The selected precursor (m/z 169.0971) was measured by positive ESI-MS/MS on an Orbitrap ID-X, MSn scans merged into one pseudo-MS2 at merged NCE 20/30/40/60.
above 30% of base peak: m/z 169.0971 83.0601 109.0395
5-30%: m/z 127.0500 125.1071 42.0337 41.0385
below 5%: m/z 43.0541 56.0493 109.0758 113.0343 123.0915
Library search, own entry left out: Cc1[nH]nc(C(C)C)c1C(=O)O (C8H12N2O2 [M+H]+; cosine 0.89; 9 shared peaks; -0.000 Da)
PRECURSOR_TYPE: [M+H]+
Predicted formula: C8H12N2O2
What's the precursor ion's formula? C8H13N2O2+
Fragment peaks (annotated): 127.0500 C5H7N2O2+, 125.1071 C7H13N2+, 113.0343 C4H5N2O2+, 109.0758 C6H9N2+, 109.0395 C5H5N2O+, 83.0601 C4H7N2+, 43.0541 C3H7+, 41.0385 C3H5+
Functional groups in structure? carboxylic acid, pyrazole
Putative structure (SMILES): C(C)(C)c1c(C(=O)O)cnn1C
